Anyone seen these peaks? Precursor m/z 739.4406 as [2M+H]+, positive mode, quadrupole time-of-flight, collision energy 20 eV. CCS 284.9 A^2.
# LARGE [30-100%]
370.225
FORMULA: C20H27N5O2
